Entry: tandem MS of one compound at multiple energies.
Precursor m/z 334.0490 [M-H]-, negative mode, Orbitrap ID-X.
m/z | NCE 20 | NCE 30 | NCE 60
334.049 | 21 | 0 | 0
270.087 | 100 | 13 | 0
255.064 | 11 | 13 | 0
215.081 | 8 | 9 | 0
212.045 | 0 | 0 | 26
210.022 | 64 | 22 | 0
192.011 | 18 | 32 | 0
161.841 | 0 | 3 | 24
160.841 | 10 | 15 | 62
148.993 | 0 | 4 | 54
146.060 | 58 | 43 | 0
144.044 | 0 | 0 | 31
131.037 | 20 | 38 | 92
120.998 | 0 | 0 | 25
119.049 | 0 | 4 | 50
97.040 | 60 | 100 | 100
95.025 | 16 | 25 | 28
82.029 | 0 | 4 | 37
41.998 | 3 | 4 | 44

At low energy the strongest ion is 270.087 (C14H12N3O3-), but at high energy 97.040 (C4H5N2O-) outgrows it.
Which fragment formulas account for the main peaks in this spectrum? 270.087 C14H12N3O3-, 255.064 C13H9N3O3-, 210.022 C9H8NO3S-, 192.011 C9H6NO2S-, 148.993 C7H3NOS-, 146.060 C9H8NO-, 131.037 C8H5NO-, 120.998 C6H3NS-
Candidate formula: C14H13N3O5S
What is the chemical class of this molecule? Organoheterocyclic compounds / Benzothiazines
Canonical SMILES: Cc1cc(NC(=O)C2=C(O)c3ccccc3S(=O)(=O)N2C)no1
Molecule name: isoxicam
